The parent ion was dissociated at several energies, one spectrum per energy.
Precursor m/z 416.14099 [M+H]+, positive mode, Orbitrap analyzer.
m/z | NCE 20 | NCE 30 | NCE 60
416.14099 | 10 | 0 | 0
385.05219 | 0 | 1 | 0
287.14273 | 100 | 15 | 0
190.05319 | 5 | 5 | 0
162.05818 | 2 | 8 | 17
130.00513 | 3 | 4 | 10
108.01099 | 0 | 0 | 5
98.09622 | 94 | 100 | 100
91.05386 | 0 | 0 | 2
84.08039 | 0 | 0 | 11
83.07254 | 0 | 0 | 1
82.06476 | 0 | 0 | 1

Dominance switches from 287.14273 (C13H23N2O3S+) to 98.09622 (C6H12N+) across the collision energy range.
FORMULA	C18H26ClN3O4S
SMILES	C1(C(=O)N2CCC(COc3ccncc3Cl)CC2)CCN(S(C)(=O)=O)CC1
